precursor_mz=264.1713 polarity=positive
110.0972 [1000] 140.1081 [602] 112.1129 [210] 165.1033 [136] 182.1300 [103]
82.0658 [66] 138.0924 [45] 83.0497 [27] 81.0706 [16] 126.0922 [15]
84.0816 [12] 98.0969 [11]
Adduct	[M+H]+
Neutral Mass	263.1634
Candidate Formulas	C14H21N3O2 (+2.5 ppm), C12H26NO3P (-3.8 ppm), C7H18FN9O (+8.3 ppm); 7 CHNOPSFCl formulas within 10 ppm
Formula	C14H21N3O2
Fragments	182.1300 C9H16N3O+; 165.1033 C9H13N2O+; 140.1081 C8H14NO+; 112.1129 C7H14N+; 110.0972 C7H12N+
Groups	tertiary amine; piperidine; morpholine
Smiles	CC1CC1c1nc(C2CN3CCCCC3CO2)no1
Instrument	Bruker timsTOF Pro 2
Collision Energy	40 eV
Ccs	167.9
